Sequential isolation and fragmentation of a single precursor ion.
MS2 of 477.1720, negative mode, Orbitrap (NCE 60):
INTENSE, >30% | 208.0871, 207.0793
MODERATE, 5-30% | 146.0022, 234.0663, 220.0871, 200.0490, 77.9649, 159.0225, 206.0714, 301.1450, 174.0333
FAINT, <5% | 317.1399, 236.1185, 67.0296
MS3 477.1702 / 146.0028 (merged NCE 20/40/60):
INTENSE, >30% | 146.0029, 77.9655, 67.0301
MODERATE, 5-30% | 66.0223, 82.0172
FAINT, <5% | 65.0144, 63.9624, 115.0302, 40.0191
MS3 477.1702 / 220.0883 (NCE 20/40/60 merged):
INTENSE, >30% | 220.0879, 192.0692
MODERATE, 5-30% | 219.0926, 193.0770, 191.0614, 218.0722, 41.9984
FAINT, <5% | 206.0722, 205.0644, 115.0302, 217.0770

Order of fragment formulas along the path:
C24H25N6O3S-, minus C21H21N3O gives C3H4N3O2S-
C24H25N6O3S-, minus C10H15N3O3S gives C14H10N3-
Q: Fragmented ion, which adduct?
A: [M-H]-
Q: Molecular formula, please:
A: C24H26N6O3S
Q: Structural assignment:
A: CCn1cnc(S(=O)(=O)N2CCCC(C(=O)Nc3ccc(-c4nc5ccccc5[nH]4)cc3)C2)c1
Q: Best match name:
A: N-[4-(1H-1,3-BENZODIAZOL-2-YL)PHENYL]-1-[(1-ETHYL-1H-IMIDAZOL-4-YL)SULFONYL]PIPERIDINE-3-CARBOXAMIDE
